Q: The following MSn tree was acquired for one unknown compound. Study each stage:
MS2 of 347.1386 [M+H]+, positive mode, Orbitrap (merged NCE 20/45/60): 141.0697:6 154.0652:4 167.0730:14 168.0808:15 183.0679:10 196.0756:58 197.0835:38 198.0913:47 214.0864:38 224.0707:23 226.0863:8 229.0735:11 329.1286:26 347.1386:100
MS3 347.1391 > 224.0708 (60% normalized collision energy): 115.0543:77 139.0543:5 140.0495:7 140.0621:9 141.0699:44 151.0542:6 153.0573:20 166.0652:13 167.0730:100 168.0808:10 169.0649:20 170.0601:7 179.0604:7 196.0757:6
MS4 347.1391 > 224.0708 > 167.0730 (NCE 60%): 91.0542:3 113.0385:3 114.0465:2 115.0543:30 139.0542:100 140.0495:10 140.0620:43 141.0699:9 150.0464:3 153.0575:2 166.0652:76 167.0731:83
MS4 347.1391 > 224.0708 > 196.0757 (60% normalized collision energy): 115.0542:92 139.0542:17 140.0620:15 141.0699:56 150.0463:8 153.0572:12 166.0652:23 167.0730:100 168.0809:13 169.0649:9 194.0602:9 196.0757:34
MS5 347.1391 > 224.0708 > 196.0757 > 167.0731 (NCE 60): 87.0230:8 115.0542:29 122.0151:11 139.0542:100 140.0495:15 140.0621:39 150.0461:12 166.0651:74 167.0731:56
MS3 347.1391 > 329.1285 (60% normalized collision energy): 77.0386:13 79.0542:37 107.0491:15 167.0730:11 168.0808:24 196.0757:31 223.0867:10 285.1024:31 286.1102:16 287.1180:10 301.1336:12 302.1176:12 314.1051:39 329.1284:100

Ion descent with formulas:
C21H19N2O3+ -(C7H9NO)-> C14H10NO2+ -(C2HO2)-> C12H9N+
C21H19N2O3+ -(C7H9NO)-> C14H10NO2+ -(CO)-> C13H10NO+ -(CHO)-> C12H9N+
C21H19N2O3+ -(H2O)-> C21H17N2O2+
Formula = C21H18N2O3
Smiles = Cc1cccc(O)c1NC(=O)c1cncc(-c2ccc3c(c2)CCO3)c1
